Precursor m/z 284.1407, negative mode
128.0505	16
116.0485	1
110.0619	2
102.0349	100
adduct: [M-H]-
neutral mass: 285.1477
formula: C16H19N3O2
smiles: CC1NC(=O)CCC1NC(=O)CCc1ccc(C#N)cc1
instrument: Bruker timsTOF Pro 2
collision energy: 60 eV
ccs: 171.9
